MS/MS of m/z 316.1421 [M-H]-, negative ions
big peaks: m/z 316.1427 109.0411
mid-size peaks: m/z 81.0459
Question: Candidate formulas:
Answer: C15H19N5O3 (+1.9 ppm), C11H24FNO8 (+2.5 ppm), C14H24ClN3O3 (-3.9 ppm); 31 CHNOPSFCl formulas within 10 ppm
Question: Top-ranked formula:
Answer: C15H19N5O3
Question: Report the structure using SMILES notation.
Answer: CCn1cc(C2OCCC2NC(=O)c2cc(C)nc(O)n2)cn1
Question: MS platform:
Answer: Bruker timsTOF Pro 2
Question: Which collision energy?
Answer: stepped 20/40/60 eV
Question: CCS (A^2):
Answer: 179.1
